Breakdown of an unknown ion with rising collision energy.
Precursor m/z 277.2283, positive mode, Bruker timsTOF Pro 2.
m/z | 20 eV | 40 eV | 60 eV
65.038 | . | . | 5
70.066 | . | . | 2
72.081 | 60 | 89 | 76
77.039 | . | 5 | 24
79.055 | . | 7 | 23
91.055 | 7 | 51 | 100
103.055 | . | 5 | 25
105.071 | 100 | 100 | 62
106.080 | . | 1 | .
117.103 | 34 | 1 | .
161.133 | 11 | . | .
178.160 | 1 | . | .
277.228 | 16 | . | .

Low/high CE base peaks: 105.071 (C8H9+) / 91.055 (C7H7+).
adduct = [M+H]+
fragments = 161.133 C12H17+; 117.103 C5H13N2O+; 105.071 C8H9+; 103.055 C8H7+; 91.055 C7H7+; 79.055 C6H7+; 77.039 C6H5+; 72.081 C4H10N+
formula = C17H28N2O
smiles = CCC(NC)C(=O)NC(CC(C)(C)C)c1ccccc1
